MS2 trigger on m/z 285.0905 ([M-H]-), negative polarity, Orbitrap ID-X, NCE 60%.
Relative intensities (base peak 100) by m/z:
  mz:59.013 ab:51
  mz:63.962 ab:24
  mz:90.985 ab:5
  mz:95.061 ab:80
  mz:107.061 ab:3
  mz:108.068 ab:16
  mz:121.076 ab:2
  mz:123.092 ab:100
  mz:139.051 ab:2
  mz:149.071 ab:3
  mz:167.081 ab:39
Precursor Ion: C12H17N2O4S-
Fragments: 167.081 C8H11N2O2-; 123.092 C7H11N2-; 108.068 C6H8N2-; 107.061 C6H7N2-; 95.061 C5H7N2-; 90.985 C2H3O2S-; 63.962 O2S-; 59.013 C2H3O2-
Diagnostic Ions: 59.013 = acetate or sugar cross-ring ion
Formula: C12H18N2O4S
Smiles: Cc1nn(C2CCS(=O)(=O)C2)c(C)c1CCC(=O)O
